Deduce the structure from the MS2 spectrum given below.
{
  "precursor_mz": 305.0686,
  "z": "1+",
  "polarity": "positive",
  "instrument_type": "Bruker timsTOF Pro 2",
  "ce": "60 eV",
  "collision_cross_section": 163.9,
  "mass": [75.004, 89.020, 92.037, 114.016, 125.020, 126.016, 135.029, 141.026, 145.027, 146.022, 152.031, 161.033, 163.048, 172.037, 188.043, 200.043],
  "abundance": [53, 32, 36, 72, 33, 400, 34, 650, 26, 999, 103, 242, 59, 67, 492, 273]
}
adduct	[M+H]+
formula	C11H11F3N4OS
smiles	CSCC(=O)NCc1nnc2ccc(C(F)(F)F)cn12
